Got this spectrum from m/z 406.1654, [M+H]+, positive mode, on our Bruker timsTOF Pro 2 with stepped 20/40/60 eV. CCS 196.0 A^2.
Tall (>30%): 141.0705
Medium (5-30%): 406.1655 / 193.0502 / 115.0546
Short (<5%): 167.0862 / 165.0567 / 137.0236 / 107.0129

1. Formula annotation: C24H23NO5
2. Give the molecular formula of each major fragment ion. 193.0502 C10H9O4+; 165.0567 C9H9O3+; 141.0705 C11H9+
3. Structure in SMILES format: COc1cc(C(=O)N2CC(OCc3cccc4ccccc34)C2)cc2c1OCCO2
